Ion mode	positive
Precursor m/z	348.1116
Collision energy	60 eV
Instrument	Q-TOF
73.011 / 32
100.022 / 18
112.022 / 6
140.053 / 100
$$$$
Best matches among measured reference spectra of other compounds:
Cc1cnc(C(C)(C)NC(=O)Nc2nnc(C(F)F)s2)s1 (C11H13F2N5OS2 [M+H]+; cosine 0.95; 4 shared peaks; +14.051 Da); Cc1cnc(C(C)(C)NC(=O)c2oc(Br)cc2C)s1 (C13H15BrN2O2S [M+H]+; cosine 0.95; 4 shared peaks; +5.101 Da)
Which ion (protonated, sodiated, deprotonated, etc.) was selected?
[M+H]+
What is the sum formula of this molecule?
C13H16F3N5OS
Annotated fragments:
140.053 C7H10NS+, 100.022 C4H6NS+
What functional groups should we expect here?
urea, pyrazole, thiazole, trifluoromethyl
Structure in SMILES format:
c1nn(CC(F)(F)F)cc1NC(=O)NC(C)(C)c1ncc(C)s1
Can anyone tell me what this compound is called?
3-[2-(5-methyl-1,3-thiazol-2-yl)propan-2-yl]-1-[1-(2,2,2-trifluoroethyl)-1H-pyrazol-4-yl]urea
